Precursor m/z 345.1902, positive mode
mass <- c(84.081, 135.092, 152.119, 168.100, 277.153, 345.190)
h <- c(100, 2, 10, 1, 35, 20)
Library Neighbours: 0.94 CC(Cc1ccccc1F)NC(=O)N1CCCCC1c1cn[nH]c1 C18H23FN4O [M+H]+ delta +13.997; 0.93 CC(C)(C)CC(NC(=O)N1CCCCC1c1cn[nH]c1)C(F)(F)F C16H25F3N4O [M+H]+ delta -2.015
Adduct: [M+H]+
Formula: C16H23F3N4O
Precursor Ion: C16H24F3N4O+
Rdbe: 6
Smiles: O=C(NC1CCC(C(F)(F)F)CC1)N1CCCCC1c1cn[nH]c1
Instrument: Bruker timsTOF Pro 2
Collision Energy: 20 eV
Ccs: 178.6
